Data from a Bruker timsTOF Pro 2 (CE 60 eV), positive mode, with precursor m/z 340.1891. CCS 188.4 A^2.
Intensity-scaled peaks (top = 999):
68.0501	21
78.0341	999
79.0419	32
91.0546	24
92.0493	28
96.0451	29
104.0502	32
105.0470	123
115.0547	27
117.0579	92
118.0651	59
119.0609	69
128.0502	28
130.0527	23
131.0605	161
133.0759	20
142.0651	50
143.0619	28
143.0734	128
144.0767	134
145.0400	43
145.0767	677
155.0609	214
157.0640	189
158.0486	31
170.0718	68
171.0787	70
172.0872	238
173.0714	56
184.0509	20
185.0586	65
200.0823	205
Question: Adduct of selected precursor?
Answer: [M+H]+
Question: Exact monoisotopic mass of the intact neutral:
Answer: 339.1808
Question: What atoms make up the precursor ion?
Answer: C17H22N7O+
Question: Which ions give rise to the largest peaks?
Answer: 172.0872 C10H10N3+, 155.0609 C10H7N2+, 78.0341 C5H4N+
Question: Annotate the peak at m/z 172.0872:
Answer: C10H10N3+
Question: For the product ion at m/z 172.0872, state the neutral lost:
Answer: C7H12N4O
Question: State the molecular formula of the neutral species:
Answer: C17H21N7O
Question: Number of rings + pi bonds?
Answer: 11
Question: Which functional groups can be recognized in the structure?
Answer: amide, pyridine, pyrazole
Question: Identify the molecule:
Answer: 5-ethyl-N-{[4-(propan-2-yl)-4H-1,2,4-triazol-3-yl]methyl}-1-(pyridin-2-yl)-1H-pyrazole-4-carboxamide
Question: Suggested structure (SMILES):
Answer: CCc1c(C(=O)NCc2nncn2C(C)C)cnn1-c1ccccn1
